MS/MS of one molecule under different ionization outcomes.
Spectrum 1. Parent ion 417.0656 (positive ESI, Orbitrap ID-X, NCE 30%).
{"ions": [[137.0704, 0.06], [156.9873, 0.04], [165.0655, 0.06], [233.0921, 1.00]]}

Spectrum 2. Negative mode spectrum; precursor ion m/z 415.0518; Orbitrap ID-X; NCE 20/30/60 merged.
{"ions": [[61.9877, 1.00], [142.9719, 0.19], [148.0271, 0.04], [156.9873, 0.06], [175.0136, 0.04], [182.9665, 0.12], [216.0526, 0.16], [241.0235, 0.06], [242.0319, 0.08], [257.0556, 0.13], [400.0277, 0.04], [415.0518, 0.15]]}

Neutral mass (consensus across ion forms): 416.0583 from 417.0656 as [M+H]+; 416.0591 from 415.0518 as [M-H]-
1. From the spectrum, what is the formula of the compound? C20H17ClN2O4S
2. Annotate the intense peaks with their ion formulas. from the [M-H]- precursor, 257.0556 C13H9N2O4-, 242.0319 C12H6N2O4-, 216.0526 C11H8N2O3-, 182.9665 C8H4ClOS-, 142.9719 C6H4ClS-
3. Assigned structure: O(C)c1ccc(NC(=O)c2ccco2)cc1NC(=O)CSc1ccc(Cl)cc1
